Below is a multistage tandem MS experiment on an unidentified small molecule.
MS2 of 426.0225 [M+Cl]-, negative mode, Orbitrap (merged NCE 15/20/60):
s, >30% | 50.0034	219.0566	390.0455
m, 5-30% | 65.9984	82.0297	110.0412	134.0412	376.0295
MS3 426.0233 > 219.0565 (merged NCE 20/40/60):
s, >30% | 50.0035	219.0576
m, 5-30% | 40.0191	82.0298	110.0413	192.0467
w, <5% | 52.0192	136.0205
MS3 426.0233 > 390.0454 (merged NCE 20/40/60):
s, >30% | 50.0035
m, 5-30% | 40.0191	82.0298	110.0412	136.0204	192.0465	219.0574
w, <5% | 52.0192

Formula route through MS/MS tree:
C18H12Cl2F2N3O3- -(ClH)-> C18H11ClF2N3O3-
Q: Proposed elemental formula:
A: C18H12ClF2N3O3
Q: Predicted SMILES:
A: COc1cc(=O)n(-c2ccc(F)cc2)nc1C(=O)Nc1ccc(F)c(Cl)c1
